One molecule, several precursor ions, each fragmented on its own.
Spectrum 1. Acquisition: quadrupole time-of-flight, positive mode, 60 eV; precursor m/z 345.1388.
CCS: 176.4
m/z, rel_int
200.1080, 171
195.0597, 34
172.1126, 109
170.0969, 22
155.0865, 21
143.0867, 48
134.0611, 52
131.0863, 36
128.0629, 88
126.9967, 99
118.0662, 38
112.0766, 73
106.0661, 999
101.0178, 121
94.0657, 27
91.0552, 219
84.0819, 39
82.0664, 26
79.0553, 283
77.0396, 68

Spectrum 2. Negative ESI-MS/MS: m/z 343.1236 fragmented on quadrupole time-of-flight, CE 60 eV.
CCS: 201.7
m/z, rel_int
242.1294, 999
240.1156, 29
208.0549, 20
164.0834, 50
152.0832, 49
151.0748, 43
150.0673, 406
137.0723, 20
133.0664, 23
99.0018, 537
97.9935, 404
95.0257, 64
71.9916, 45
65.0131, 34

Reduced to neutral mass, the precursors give 344.1315 from 345.1388 as [M+H]+; 344.1309 from 343.1236 as [M-H]-.
{"formula": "C17H20N4O2S", "fragments": "from the [M-H]- precursor, 242.1294 C14H16N3O-; 164.0834 C8H10N3O-; 152.0832 C7H10N3O-; 99.0018 C3H3N2S-; 97.9935 C3H2N2S-", "smiles": "NC(=O)C(c1ccccc1)N1CCC(C(=O)Nc2nccs2)CC1"}
